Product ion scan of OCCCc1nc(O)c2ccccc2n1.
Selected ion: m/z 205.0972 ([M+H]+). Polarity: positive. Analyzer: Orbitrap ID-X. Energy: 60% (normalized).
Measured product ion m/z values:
65.0382 (17), 68.0491 (62), 69.0332 (15), 92.0491 (66), 95.0488 (12), 115.0540 (53), 116.0492 (20), 120.0441 (57), 129.0445 (17), 130.0285 (13), 132.0442 (18), 142.0650 (22), 144.0443 (19), 144.0806 (28), 145.0394 (15), 146.0233 (11), 146.0598 (27), 169.0760 (17), 170.0600 (22), 187.0866 (100)
